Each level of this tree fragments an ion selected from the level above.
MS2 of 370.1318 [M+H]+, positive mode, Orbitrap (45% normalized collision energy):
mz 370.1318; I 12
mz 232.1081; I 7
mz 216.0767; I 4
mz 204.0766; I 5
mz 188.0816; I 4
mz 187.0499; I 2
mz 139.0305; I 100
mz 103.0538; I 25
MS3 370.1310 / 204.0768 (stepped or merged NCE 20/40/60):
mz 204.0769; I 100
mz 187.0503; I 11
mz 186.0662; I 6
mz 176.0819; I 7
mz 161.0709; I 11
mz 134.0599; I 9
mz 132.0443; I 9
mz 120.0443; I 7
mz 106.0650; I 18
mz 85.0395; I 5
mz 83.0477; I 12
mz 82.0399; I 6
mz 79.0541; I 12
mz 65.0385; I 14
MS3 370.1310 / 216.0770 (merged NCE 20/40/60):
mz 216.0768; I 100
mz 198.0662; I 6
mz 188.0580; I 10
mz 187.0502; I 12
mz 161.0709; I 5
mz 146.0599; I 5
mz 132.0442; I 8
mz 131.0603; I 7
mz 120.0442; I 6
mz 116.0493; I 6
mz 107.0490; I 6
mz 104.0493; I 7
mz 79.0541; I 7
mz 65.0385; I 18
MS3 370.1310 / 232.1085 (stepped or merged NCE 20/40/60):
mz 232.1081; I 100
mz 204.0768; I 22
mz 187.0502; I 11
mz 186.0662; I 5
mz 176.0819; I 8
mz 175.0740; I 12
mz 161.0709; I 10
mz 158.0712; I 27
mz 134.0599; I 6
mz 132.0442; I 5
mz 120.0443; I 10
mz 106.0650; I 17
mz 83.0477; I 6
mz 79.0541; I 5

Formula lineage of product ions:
C20H21ClN3O2+, minus C10H11Cl gives C10H10N3O2+
C20H21ClN3O2+, minus C9H11Cl gives C11H10N3O2+
C20H21ClN3O2+, minus C8H7Cl gives C12H14N3O2+
{"formula": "C20H20ClN3O2", "smiles": "O=c1c(NCCc2ccc(Cl)cc2)nccn1-c1ccccc1OCC"}
